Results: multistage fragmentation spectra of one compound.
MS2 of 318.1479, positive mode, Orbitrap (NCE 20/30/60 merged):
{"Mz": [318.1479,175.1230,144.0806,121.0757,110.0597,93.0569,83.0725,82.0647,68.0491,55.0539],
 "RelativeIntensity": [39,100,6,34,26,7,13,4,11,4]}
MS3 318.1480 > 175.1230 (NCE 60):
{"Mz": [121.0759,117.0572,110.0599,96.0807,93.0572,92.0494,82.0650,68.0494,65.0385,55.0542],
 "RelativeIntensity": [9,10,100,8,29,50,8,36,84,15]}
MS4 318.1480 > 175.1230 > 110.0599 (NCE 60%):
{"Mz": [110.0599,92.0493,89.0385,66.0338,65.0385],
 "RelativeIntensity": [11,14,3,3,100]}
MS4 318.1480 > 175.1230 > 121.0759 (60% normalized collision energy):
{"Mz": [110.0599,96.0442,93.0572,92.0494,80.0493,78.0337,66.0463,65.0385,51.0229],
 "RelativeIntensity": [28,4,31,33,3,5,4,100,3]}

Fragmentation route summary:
C16H21ClN5+ -(C5H6ClN3)-> C11H15N2+ -(C4H6)-> C7H9N2+
ADDUCT: [M+H]+
FORMULA: C16H20ClN5
SMILES: CN(c1ncc(Cl)cn1)C1CCN(Cc2ccccn2)CC1
